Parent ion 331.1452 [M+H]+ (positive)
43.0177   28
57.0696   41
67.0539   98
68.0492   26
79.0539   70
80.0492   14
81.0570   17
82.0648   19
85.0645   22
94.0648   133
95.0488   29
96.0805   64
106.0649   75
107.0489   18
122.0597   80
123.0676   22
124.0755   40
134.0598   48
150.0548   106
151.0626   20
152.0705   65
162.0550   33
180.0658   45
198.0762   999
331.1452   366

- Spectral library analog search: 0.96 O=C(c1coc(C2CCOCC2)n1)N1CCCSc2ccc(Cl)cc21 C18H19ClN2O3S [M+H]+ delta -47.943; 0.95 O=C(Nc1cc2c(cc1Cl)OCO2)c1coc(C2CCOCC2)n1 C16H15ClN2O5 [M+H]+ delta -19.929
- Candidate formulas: C18H19FN2O3 (-0.1 ppm), C13H20ClFN6O (+2.4 ppm), C14H28Cl2O4 (+4.4 ppm), C10H26N4O4S2 (-4.9 ppm), C13H28ClO5P (+5.0 ppm); 29 CHNOPSFCl formulas within 5 ppm
- Composition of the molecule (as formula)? C18H19FN2O3
- Formula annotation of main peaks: 152.0705 C8H10NO2+; 150.0548 C8H8NO2+; 134.0598 C8H8NO+; 122.0597 C7H8NO+; 106.0649 C7H8N+; 96.0805 C6H10N+; 94.0648 C6H8N+; 67.0539 C5H7+
- Which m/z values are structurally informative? 57.0696 = butyl cation
- Putative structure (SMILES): O1CCC(c2nc(C(=O)N3CCCc4ccc(F)cc43)co2)CC1
- Instrument: Orbitrap ID-X
- CE: NCE 20/30/60 merged
